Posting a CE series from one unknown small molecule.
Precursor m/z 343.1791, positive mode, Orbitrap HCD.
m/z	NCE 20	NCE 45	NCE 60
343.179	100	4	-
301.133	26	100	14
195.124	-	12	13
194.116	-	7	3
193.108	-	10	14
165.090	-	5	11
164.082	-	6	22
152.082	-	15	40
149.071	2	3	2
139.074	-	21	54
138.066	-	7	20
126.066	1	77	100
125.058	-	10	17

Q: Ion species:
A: [M+H]+
Q: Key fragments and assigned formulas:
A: 301.133 C12H21N4O3S+, 195.124 C9H15N4O+, 193.108 C9H13N4O+, 165.090 C8H11N3O+, 164.082 C8H10N3O+, 152.082 C7H10N3O+, 139.074 C6H9N3O+, 138.066 C6H8N3O+
Q: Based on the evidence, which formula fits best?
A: C15H26N4O3S
Q: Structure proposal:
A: CCCOc1cc(N2CCN(S(=O)(=O)CCC)CC2)nc(C)n1
